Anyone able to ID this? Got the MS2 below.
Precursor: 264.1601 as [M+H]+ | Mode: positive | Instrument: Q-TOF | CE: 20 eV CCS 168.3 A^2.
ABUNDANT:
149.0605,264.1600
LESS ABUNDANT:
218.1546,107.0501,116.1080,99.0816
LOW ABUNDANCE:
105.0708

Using [M+H]+, the arithmetic 264.1601 - 1.0073 gives 263.1528 Da for M.
A 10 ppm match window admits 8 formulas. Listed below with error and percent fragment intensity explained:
C8H21N7OS 0.0 ppm, 80%
C15H21NO3 +2.6 ppm, 100%
C10H22ClN5O +5.8 ppm, 80%
C8H18FN7O2 +8.4 ppm, 92%
Assigned: C15H21NO3; ppm error +2.6; rings + double bonds 6.
Fragments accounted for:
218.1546 C14H20NO+, loss of formic acid (or H2O + CO) (CH2O2)
149.0605 C9H9O2+, loss of C6H13NO
116.1080 C6H14NO+, loss of C9H8O2
107.0501 C7H7O+, loss of C8H15NO2
99.0816 C6H11O+, loss of C9H11NO2
Which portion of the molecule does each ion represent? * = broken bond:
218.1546 *Cc1ccc(CNC(=O)CC(C)(C)C)cc1
149.0605 *Cc1ccc(CC(=O)O)cc1
116.1080 *NC(=O)CC(C)(C)C
99.0816 *C(=O)CC(C)(C)C
What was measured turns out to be CC(C)(C)CC(=O)NCc1ccc(CC(=O)O)cc1, i.e. C15H21NO3.
